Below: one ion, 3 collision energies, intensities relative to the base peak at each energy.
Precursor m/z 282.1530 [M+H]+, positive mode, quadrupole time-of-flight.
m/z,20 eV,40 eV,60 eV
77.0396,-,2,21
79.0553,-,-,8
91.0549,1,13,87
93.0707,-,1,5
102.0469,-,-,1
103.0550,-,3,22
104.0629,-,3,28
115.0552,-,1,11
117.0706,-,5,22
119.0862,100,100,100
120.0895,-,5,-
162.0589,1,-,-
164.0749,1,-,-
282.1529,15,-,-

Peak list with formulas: 119.0862 C9H11+; 117.0706 C9H9+; 115.0552 C9H7+; 104.0629 C8H8+; 103.0550 C8H7+; 91.0549 C7H7+; 77.0396 C6H5+
Suggest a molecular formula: C15H23NO2S
Can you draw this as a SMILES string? Cc1ccc(CN2CCCC(S(C)(=O)=O)C2)cc1C
